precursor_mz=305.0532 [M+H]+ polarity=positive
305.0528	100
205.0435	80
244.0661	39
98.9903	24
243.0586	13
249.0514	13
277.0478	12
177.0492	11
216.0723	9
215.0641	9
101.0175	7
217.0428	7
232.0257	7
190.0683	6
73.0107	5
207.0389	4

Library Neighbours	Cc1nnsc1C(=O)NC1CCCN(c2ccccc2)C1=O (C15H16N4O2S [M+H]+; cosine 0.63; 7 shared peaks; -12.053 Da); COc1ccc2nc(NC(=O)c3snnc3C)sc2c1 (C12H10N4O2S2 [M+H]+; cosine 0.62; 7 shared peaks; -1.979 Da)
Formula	C13H12N4OS2
Precursor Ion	C13H13N4OS2+
Groups	amide, nitrile, thiophene
Smiles	Cc1nnsc1C(=O)Nc1sc2c(c1C#N)CCCC2
Name	N-(3-cyano-4,5,6,7-tetrahydro-1-benzothiophen-2-yl)-4-methyl-1,2,3-thiadiazole-5-carboxamide
Instrument	Bruker timsTOF Pro 2
Collision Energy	20 eV
Ccs	166.3
